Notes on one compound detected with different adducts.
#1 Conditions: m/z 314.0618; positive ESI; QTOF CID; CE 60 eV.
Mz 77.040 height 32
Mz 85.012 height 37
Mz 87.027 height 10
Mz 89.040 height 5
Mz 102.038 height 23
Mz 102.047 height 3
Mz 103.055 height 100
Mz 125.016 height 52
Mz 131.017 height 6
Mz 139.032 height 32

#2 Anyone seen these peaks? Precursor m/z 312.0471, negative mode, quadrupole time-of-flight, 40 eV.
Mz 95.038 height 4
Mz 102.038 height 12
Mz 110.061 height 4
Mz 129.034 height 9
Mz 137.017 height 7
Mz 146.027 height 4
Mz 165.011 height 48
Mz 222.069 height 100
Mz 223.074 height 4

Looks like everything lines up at 313.0545 from 314.0618 as [M+H]+, 313.0544 from 312.0471 as [M-H]- neutral.
Which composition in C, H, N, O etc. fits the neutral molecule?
C14H16ClNO3S
Determine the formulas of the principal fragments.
from the [M-H]- precursor, 222.069 C12H13ClNO-; 165.011 C9H6ClO-; 137.017 C8H6Cl-; 129.034 C9H5O-; 102.038 C4H8NS-
Proposed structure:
O=C(CCc1ccccc1Cl)NC1(C(=O)O)CCSC1
